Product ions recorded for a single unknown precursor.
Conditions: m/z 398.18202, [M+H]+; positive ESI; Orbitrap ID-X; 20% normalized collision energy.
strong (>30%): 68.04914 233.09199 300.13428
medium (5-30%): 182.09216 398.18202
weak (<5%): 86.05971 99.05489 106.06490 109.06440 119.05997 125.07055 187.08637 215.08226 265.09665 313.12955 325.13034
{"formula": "C20H23N5O4", "smiles": "CCc1nnc(C2CC(O)CN2C(=O)C2=NN(c3cccc(C)c3)C(=O)CC2)o1"}
